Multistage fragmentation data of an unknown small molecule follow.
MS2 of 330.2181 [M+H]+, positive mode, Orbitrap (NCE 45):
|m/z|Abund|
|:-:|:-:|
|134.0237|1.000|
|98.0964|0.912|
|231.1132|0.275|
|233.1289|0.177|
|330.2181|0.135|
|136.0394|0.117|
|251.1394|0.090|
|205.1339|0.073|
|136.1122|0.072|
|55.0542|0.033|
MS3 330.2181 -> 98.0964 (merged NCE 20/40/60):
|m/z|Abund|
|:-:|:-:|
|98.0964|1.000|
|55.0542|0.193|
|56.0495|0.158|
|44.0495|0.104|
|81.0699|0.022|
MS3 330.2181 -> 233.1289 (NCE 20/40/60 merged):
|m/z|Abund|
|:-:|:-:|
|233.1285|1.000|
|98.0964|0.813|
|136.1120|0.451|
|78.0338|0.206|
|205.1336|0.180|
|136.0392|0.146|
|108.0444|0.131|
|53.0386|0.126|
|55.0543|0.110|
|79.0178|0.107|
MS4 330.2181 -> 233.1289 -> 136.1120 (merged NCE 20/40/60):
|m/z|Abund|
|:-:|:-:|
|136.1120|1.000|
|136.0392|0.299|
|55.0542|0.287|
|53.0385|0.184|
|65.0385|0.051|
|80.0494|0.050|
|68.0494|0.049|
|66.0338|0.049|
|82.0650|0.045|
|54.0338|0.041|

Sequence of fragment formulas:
C19H28N3O2+ -(C13H16N2O2)-> C6H12N+
C19H28N3O2+ -(C6H11N)-> C13H17N2O2+
FORMULA	C19H27N3O2
SMILES	O=C(c1cncc(C(=O)N2CCCCCC2)c1)N1CCCCCC1
